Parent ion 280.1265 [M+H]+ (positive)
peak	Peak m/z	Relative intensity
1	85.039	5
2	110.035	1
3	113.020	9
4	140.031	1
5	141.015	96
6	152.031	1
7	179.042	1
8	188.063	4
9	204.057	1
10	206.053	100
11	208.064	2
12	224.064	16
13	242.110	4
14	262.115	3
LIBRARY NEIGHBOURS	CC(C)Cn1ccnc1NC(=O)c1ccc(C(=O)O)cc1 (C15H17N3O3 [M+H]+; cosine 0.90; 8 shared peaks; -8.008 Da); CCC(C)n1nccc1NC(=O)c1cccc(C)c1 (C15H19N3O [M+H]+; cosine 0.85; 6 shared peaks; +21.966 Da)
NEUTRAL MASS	279.1183
FORMULA	C14H15F2N3O
PRECURSOR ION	C14H16F2N3O+
FRAGMENTS	262.115 C14H14F2N3+; 224.064 C10H8F2N3O+; 206.053 C10H6F2N3+; 141.015 C7H3F2O+; 113.020 C6H3F2+
RDBE	8
SMILES	CC(C)Cn1ccnc1NC(=O)c1cc(F)ccc1F
NAME	2,5-difluoro-N-[1-(2-methylpropyl)-1H-imidazol-2-yl]benzamide
INSTRUMENT	Bruker timsTOF Pro 2
COLLISION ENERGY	40 eV
CCS	158.1
